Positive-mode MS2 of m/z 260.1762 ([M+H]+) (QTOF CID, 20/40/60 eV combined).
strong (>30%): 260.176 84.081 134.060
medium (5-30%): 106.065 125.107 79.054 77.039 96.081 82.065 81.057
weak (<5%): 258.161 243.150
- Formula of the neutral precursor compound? C15H21N3O
- Give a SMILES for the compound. NC(=O)c1cccc(CN2CCN3CCCC3C2)c1
